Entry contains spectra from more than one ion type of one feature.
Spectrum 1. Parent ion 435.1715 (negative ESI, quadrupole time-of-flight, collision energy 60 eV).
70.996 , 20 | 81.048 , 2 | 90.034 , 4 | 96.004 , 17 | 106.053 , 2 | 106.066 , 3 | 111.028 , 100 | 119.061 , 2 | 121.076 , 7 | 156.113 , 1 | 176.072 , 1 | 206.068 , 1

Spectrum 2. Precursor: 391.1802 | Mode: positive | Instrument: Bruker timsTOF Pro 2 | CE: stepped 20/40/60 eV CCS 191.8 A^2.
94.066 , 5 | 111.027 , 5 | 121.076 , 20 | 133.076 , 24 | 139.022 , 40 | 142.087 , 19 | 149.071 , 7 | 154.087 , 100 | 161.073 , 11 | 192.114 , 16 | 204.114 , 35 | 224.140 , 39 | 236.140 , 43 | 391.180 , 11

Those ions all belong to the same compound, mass 390.1733 from 435.1715 as [M+HCOO]-, 390.1729 from 391.1802 as [M+H]+.
formula: C19H26N4O3S
fragments: from the [M+HCOO]- precursor, 121.076 C7H9N2-, 111.028 C6H7S-, 106.066 C7H8N-, 96.004 C5H4S-, 90.034 C6H4N-
smiles: O=C(NCC1CC(=O)N(CCOC)C1c1cnn(C)c1)c1csc(C)c1C
